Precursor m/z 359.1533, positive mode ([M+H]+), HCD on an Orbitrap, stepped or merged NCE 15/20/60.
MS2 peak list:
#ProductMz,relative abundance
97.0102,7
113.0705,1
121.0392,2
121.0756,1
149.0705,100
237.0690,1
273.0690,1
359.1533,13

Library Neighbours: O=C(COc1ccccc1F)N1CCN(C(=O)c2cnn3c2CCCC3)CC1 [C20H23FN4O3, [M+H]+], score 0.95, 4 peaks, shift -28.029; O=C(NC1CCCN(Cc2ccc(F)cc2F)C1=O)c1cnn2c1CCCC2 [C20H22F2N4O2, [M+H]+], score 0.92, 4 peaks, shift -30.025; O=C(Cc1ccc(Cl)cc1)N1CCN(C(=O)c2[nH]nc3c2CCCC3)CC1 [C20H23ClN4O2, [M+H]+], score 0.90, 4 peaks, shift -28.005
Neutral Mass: 358.1463
Formula: C18H22N4O2S
Fragments: 149.0705 C8H9N2O+, 97.0102 C5H5S+
Groups: amide; piperazine; thiophene; pyrazole
Smiles: O=C(Cc1ccsc1)N1CCN(C(=O)c2cnn3c2CCCC3)CC1
